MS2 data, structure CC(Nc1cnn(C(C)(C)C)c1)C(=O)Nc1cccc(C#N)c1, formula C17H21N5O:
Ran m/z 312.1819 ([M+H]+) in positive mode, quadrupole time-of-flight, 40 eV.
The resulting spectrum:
mz 166.134 abund 99
mz 110.072 abund 999
mz 95.061 abund 67
mz 93.045 abund 22
mz 83.060 abund 117
mz 83.048 abund 58
mz 81.045 abund 31
mz 68.050 abund 24
